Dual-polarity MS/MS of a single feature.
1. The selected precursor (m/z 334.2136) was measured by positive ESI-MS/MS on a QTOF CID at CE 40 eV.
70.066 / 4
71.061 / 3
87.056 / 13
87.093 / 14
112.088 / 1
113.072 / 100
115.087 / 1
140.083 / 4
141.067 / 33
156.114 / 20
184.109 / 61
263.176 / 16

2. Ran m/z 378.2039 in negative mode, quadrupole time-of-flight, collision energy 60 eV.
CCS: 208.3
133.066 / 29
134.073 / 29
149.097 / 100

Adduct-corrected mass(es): 333.2063 from 334.2136 as [M+H]+, 333.2057 from 378.2039 as [M+HCOO]-.
FORMULA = C18H27N3O3
FRAGMENTS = from the [M+H]+ precursor, 263.176 C15H23N2O2+, 184.109 C8H14N3O2+, 156.114 C7H14N3O+, 141.067 C6H9N2O2+, 113.072 C5H9N2O+
SMILES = CC1C(=O)NCCN1C(=O)NCCOc1cccc(C(C)(C)C)c1
